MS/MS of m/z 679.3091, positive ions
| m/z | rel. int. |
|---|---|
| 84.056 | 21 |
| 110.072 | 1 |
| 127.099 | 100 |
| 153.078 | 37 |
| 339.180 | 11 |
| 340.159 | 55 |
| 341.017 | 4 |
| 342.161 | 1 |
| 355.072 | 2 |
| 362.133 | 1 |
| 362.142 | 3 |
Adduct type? [2M+H]+. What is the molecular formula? C15H19F2N5O2. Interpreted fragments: 127.099 C5H11N4+, 84.056 C3H6N3+. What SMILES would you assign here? CC(NC(=O)NCc1cccc(OCC(F)F)c1)c1nncn1C. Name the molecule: 1-{[3-(2,2-difluoroethoxy)phenyl]methyl}-3-[1-(4-methyl-4H-1,2,4-triazol-3-yl)ethyl]urea. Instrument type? Bruker timsTOF Pro 2. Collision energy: 40 eV. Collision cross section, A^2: 239.7.
